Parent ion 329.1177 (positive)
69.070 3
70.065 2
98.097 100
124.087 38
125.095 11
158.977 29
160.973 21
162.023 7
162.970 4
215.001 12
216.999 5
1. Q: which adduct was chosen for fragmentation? [M+H]+
2. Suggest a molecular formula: C16H22Cl2N2O
3. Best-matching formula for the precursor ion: C16H23Cl2N2O+
4. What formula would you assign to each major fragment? 125.095 C8H13O+, 124.087 C8H12O+, 98.097 C6H12N+
5. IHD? 6
6. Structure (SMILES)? CC1CC(N)CCN1C(=O)CCCc1ccc(Cl)c(Cl)c1
7. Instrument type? Bruker timsTOF Pro 2
8. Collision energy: 40 eV
9. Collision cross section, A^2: 171.0
